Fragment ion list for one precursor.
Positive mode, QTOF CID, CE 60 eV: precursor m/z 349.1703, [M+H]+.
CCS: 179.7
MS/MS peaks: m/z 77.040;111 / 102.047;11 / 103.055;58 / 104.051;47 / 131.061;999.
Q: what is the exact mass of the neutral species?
348.1620
Give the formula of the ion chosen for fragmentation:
C17H25N4O2S+
Give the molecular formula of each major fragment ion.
131.061 C8H7N2+, 77.040 C6H5+
What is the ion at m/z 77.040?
C6H5+
Product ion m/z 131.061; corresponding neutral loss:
C9H18N2O2S
Which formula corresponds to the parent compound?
C17H24N4O2S
Unsaturation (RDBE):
8
Structure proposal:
O=S1(=O)CCN(C2CCN(Cc3ccc4cn[nH]c4c3)CC2)CC1
